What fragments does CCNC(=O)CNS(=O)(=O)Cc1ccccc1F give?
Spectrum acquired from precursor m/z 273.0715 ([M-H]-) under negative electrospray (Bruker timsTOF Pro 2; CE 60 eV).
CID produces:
63.962	100	O2S-
64.970	16	HO2S-
64.974	3
89.040	3	C7H5-
109.039	4
109.045	12	C7H6F-
116.050	17
116.054	3
